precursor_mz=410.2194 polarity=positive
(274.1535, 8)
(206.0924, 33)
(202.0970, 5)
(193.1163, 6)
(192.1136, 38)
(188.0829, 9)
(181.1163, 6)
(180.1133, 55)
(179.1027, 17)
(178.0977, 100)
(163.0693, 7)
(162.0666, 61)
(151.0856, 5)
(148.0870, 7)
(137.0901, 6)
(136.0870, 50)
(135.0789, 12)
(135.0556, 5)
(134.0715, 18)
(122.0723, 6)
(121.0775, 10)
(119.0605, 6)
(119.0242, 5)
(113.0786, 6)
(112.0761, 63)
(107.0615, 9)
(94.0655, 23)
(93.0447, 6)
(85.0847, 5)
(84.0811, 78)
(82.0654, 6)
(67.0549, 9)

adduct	[M+H]+
formula	C22H27N5O3
fragments	192.1136 C10H14N3O+, 178.0977 C9H12N3O+, 162.0666 C8H8N3O+, 136.0870 C7H10N3+, 134.0715 C7H8N3+, 112.0761 C6H10NO+, 94.0655 C6H8N+, 84.0811 C5H10N+
smiles	O=C(Nc1ccc(N2CCOCC2)nc1)C1CCN(C(=O)Nc2ccccc2)CC1
instrument	Bruker timsTOF Pro 2
collision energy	60 eV
ccs	190.7
